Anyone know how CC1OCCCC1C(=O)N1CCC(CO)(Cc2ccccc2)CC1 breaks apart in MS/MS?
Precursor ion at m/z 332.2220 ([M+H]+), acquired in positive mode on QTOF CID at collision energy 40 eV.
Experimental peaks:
S, > 30 % | 91.054	129.071	143.086	188.144	206.154
M, 5–30 % | 81.070	99.081	117.070	171.117	232.134	232.170	314.212
CCS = 178.2
